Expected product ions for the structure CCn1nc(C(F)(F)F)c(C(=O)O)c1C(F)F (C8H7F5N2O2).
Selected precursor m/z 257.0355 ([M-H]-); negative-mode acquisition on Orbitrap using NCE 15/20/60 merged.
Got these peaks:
peakList = [
    (92.995,27),
    (113.014,7),
    (125.020,4),
    (133.020,16),
    (173.033,7),
    (213.045,100),
    (257.035,5)
]
